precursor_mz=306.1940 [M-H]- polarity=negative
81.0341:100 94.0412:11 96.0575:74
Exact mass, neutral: 307.2008
Write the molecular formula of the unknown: C15H25N5O2
Q: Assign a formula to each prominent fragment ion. 96.0575 C4H6N3-, 94.0412 C4H4N3-, 81.0341 C5H5O-
Assigned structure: O=C(CC(C)C)N1CCC(NC(=O)Nc2ccnn2C)CC1
Instrument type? Bruker timsTOF Pro 2
Energy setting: 60 eV
Collision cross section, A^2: 187.6
